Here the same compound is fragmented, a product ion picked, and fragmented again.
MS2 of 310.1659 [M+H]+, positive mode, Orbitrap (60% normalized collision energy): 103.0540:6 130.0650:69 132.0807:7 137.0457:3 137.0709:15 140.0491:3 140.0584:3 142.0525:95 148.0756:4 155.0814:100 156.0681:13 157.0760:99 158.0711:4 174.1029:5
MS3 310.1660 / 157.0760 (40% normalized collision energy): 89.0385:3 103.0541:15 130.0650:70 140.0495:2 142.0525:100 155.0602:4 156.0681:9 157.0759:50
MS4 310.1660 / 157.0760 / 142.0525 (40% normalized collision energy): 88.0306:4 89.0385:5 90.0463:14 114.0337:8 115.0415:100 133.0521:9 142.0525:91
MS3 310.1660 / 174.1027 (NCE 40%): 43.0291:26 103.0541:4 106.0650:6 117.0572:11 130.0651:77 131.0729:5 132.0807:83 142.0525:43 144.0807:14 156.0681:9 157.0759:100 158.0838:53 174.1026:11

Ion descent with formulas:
C17H20N5O+, minus C7H11N3O gives C10H9N2+, minus CH3 gives C9H6N2+
C17H20N5O+, minus C7H8N2O gives C10H12N3+
From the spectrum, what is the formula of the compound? C17H19N5O. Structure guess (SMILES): Cc1[nH]c2ccccc2c1C=NNC(=O)c1cc(C(C)C)[nH]n1.
